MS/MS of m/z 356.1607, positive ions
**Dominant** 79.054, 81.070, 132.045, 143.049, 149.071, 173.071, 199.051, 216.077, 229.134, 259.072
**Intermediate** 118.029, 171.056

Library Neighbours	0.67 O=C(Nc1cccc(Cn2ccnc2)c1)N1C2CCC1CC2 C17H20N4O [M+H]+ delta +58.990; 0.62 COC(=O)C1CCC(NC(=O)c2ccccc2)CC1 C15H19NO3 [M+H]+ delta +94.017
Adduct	[M+H]+
Formula	C19H21N3O4
Fragments	259.072 C13H11N2O4+, 216.077 C11H10N3O2+, 199.051 C11H7N2O2+, 81.070 C6H9+, 79.054 C6H7+
Smiles	COC(=O)Cc1cc(=O)n(-c2ccc(C(=O)N3C4CCC3CC4)cc2)[nH]1
Instrument	Orbitrap ID-X
Collision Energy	NCE 60%
